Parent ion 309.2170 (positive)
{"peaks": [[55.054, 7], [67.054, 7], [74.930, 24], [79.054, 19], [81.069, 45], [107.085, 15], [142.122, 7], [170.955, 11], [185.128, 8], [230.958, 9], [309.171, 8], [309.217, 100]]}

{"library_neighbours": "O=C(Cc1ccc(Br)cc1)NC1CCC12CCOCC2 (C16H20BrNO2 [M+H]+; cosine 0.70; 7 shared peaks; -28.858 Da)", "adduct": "[M+H]+", "candidate_formulas": "C17H28N2O3 (-0.9 ppm), C12H29ClN6O (+1.9 ppm), C11H29N6O2P (+2.5 ppm), C10H28N8OS (-3.1 ppm), C14H29FN2O4 (-4.6 ppm); 8 CHNOPSFCl formulas within 5 ppm", "formula": "C17H28N2O3", "smiles": "O=C(NC1CC2(CCOCC2)C1)NC1CC2(CCOCC2)C1", "name": "1,3-bis({7-oxaspiro[3.5]nonan-2-yl})urea", "instrument": "Orbitrap ID-X", "collision_energy": "stepped or merged NCE 20/45/60"}
